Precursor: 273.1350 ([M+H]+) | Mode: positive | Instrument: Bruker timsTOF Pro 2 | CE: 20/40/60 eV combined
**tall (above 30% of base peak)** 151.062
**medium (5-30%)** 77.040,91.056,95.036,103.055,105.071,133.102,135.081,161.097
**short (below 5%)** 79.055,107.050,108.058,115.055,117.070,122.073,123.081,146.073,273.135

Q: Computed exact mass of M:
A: 272.1273
Q: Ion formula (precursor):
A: C14H17N4O2+
Q: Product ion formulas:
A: 161.097 C11H13O+, 151.062 C6H7N4O+, 135.081 C9H11O+, 133.102 C10H13+, 105.071 C8H9+, 95.036 C3H3N4+, 91.056 C7H7+, 77.040 C6H5+
Q: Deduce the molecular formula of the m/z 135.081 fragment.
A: C9H11O+
Q: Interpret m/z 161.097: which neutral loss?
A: C3H4N4O
Q: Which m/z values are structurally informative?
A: 77.040 = phenyl
Q: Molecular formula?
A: C14H16N4O2
Q: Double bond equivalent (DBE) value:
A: 9
Q: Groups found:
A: alcohol, nitrile, benzene ring
Q: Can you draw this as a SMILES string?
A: C(Oc1cc(C)cc(C)c1)C(O)Cn1cnc(C#N)n1
